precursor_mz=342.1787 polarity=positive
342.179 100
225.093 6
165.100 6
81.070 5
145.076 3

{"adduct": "[M+Na]+", "candidate_formulas": "C17H25N3O3 (-0.4 ppm), C12H26ClN7O (+2.3 ppm), C11H26N7O2P (+2.9 ppm), C12H25F4N3O2 (+3.7 ppm), C10H22FN9O2 (+4.5 ppm); 8 CHNOPSFCl formulas within 5 ppm", "formula": "C17H25N3O3", "fragments": "165.100 C7H14N2NaO+; 81.070 C6H9+", "smiles": "COCc1ccccc1CNC(=O)N1CCCN(C(C)=O)CC1", "instrument": "Orbitrap ID-X", "collision_energy": "merged NCE 20/45/60"}
